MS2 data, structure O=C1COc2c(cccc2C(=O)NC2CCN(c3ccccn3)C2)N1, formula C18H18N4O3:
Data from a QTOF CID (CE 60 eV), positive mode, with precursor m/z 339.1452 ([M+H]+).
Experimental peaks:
	(78.0344,26%)
	(92.0500,14%)
	(105.0345,23%)
	(106.0293,39%)
	(120.0448,17%)
	(146.0240,14%)
	(148.0398,100%)
	(176.0347,59%)
CCS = 184.0
